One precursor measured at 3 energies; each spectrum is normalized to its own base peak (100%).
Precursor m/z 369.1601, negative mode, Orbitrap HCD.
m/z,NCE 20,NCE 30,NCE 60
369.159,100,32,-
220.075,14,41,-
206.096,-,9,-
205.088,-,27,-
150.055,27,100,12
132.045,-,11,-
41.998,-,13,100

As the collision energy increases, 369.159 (C24H21N2O2-) gives way to 41.998 (CNO-) as the dominant ion.
Note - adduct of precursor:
[M-H]-
Determine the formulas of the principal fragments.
220.075 C15H10NO-; 205.088 C15H11N-; 150.055 C8H8NO2-; 132.045 C8H6NO-; 41.998 CNO-
Elemental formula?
C24H22N2O2
Q: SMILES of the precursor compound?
COc1cccc(C(=O)NCC(c2ccccc2)c2c[nH]c3ccccc23)c1
Substance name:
N-[2-(1H-indol-3-yl)-2-phenylethyl]-3-methoxybenzamide
